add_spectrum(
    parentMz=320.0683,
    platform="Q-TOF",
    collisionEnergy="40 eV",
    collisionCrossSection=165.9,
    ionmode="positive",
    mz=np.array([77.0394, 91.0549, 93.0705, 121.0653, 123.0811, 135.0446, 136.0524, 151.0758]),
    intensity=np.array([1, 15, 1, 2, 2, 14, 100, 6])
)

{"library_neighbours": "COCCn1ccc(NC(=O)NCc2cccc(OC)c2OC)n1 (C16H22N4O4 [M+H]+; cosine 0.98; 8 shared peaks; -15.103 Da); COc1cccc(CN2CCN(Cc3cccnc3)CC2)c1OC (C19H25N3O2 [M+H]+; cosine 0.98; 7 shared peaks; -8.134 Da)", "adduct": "[M+H]+", "candidate_formulas": "C15H14FN3S2 (-0.9 ppm), C12H12F3N3O2S (+2.5 ppm), C9H11ClFN7O3 (+4.5 ppm), C11H10N7O3P (+8.6 ppm), C6H13Cl2F2N9 (-9.0 ppm); 72 CHNOPSFCl formulas within 10 ppm", "formula": "C12H12F3N3O2S", "precursor_ion": "C12H13F3N3O2S+", "fragments": "151.0758 C9H11O2+, 135.0446 C8H7O2+", "rdbe": "7", "smiles": "COc1cccc(CNc2nnc(C(F)(F)F)s2)c1OC", "name": "N-[(2,3-dimethoxyphenyl)methyl]-5-(trifluoromethyl)-1,3,4-thiadiazol-2-amine"}
